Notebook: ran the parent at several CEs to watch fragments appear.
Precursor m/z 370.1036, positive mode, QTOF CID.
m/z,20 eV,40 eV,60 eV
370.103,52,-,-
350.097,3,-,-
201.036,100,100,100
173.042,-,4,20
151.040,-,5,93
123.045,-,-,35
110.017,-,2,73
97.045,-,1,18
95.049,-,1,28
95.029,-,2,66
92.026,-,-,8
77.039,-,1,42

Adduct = [M+H]+
Fragments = 151.040 C8H7O3+; 123.045 C7H7O2+; 95.049 C6H7O+; 77.039 C6H5+
Formula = C16H17F2N3O3S
Smiles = COc1ccc(C(=O)N2CCN(c3nccs3)CC2)cc1OC(F)F
